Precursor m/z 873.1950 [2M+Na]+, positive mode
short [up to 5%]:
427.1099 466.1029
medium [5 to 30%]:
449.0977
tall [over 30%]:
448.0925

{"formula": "C19H18F3N3O3S", "instrument": "Bruker timsTOF Pro 2", "collision_energy": "20 eV", "ccs": "280.8"}
